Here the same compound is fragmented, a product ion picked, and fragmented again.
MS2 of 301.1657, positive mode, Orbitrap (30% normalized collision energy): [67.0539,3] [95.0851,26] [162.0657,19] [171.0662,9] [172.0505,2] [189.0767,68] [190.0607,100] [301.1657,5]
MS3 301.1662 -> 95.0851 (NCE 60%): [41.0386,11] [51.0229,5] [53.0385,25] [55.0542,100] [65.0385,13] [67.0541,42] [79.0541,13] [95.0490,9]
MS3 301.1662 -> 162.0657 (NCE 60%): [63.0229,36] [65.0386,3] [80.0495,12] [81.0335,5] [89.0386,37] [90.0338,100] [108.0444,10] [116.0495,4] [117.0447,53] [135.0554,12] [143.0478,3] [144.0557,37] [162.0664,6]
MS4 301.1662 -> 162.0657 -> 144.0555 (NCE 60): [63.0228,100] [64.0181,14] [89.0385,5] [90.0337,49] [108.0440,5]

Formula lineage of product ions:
C16H21N4O2+ -(C9H10N4O2)-> C7H11+
ADDUCT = [M+H]+
FORMULA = C16H20N4O2
SMILES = O=C(NC1CCC(CO)CC1)c1ccc(-c2cn[nH]c2)cn1
